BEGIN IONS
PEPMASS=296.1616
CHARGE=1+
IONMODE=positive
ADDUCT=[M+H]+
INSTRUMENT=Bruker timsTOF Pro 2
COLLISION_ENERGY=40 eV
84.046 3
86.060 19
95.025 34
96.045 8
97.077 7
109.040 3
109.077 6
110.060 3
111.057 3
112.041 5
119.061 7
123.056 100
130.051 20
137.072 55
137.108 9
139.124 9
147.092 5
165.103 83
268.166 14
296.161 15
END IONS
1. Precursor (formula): C14H22N3O4+
2. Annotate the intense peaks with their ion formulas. 268.166 C13H22N3O3+, 165.103 C9H13N2O+, 139.124 C8H15N2+, 137.108 C8H13N2+, 137.072 C7H9N2O+, 130.051 C5H8NO3+, 123.056 C6H7N2O+, 86.060 C4H8NO+
3. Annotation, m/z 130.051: C5H8NO3+
4. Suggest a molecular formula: C14H21N3O4
5. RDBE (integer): 6
6. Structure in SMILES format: O=C(c1cn(CC)nc1C(C)C)N1CCOC(C(=O)O)C1
